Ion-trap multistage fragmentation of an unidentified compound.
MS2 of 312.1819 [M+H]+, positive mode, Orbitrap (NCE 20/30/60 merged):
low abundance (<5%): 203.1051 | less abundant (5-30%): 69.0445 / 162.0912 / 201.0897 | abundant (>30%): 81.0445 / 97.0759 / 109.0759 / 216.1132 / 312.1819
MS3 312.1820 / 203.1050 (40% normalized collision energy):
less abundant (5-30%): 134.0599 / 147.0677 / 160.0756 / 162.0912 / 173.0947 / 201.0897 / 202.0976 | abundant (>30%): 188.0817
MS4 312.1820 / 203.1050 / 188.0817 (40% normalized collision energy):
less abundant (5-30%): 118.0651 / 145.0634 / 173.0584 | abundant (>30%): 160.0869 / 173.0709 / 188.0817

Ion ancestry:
C17H22N5O+, minus C6H9N2 gives C11H13N3O+, minus CH3 gives C10H10N3O+
{"formula": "C17H21N5O", "smiles": "CCn1ccnc1CNc1ncc(-c2ccc(OC)cc2)n1C"}
